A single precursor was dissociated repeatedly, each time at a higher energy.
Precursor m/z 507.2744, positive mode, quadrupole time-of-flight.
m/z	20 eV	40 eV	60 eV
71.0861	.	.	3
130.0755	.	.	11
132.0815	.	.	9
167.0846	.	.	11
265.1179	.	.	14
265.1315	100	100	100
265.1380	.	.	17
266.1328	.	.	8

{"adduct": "[2M+Na]+", "fragments": "265.1315 C15H18N2NaO+", "formula": "C15H18N2O", "smiles": "Cn1cc(C(=O)NC2CCCC2)c2ccccc21"}
